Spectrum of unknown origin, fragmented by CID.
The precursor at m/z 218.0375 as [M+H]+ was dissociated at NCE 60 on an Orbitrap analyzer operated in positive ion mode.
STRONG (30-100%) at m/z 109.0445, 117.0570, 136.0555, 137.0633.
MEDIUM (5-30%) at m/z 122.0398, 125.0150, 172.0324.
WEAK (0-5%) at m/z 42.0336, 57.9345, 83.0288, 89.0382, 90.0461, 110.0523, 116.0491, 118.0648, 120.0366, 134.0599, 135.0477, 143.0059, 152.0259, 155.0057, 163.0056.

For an [M+H]+ ion, the uncharged species has mass 218.0375 - 1.0073 = 217.0302 Da.
Against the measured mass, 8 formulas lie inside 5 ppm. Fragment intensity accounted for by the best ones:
C8H9FNO3P -0.8 ppm, 99%
C9H9ClFNO2 -1.7 ppm, 98%
C12H8ClNO +3.6 ppm, 29%
Fragments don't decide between C9H9ClFNO2 and C8H9FNO3P here. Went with C9H9ClFNO2 (-1.7 ppm, RDBE 5).
The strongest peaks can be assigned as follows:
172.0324 C8H8ClFN+, loss of formic acid (or H2O + CO) (CH2O2)
137.0633 C8H8FN+, loss of CH2ClO2
136.0555 C8H7FN+, loss of CH3ClO2
135.0477 C8H6FN+, loss of CH4ClO2
125.0150 C7H6Cl+, loss of C2H4FNO2; chlorobenzyl
117.0570 C8H7N+, loss of CH3ClFO2
109.0445 C7H6F+, loss of C2H4ClNO2; fluorobenzyl
Substructure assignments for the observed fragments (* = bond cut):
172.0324 *C(N)Cc1c(F)cccc1Cl
137.0633 *c1cccc(F)c1CC(*)N
136.0555 *c1cccc(F)c1CC(*)N
135.0477 *c1cccc(F)c1CC(*)N
Answer: 2-CHLORO-6-FLUORO-DL-PHENYLALANINE; C9H9ClFNO2; NC(Cc1c(F)cccc1Cl)C(=O)O
